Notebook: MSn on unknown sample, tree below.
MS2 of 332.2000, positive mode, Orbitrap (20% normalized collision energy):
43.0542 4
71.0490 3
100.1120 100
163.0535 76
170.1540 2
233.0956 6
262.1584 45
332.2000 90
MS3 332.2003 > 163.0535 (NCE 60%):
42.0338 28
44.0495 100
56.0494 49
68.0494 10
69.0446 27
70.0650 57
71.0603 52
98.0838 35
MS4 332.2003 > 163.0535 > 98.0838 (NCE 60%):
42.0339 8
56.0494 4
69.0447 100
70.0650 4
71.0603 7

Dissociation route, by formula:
C15H30N3O3S+ -(C10H19NO)-> C5H11N2O2S+ -(HO2S)-> C5H10N2+
Q: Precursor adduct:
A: [M+H]+
Q: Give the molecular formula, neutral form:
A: C15H29N3O3S
Q: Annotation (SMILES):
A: CC(C)C(=O)N1CCCN(S(=O)(=O)N2CCCCC2C)CC1
